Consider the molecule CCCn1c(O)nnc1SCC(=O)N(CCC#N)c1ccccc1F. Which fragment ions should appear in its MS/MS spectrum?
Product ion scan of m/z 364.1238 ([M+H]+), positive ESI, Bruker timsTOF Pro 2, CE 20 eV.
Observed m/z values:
{158.003, 0.081} "C4H4N3O2S+"; {200.049, 1.000}; {202.045, 0.055}; {364.124, 0.434} "C16H19FN5O2S+"
CCS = 178.2
